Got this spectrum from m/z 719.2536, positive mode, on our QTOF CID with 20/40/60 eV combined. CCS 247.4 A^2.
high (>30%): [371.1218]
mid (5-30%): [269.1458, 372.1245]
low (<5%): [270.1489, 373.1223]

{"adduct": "[2M+Na]+", "neutral_mass": "348.1319", "formula": "C15H22F2N2O3S"}
